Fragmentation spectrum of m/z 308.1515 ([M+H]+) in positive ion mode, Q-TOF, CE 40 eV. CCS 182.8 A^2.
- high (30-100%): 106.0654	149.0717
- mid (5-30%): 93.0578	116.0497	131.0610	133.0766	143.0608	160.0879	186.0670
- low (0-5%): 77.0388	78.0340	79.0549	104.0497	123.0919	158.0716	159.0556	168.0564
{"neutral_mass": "307.1433", "precursor_ion": "C17H18N5O+", "fragments": "186.0670 C10H8N3O+; 149.0717 C8H9N2O+; 143.0608 C9H7N2+; 106.0654 C7H8N+; 93.0578 C6H7N+", "diagnostic_ions": "77.0388 = phenyl", "formula": "C17H17N5O", "rdbe": "12", "groups": "urea; benzene ring; pyridine; pyrazole", "smiles": "O=C(NCCc1cccnc1)Nc1cnn(-c2ccccc2)c1"}
